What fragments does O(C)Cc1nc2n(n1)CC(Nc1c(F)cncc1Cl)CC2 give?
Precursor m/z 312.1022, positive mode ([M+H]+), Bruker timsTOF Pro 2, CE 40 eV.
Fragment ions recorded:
244.100 <1.00>
159.013 <0.58>
95.061 <0.29>
122.072 <0.29>
185.028 <0.28>
134.072 <0.13>
280.077 <0.12>
149.051 <0.12>
110.072 <0.12>
260.071 <0.10>
165.022 <0.10>
163.054 <0.08>
236.039 <0.07>
196.021 <0.07>
136.044 <0.06>
201.070 <0.06>
212.039 <0.06>
202.077 <0.05>
217.088 <0.04>
210.024 <0.04>
CCS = 169.8
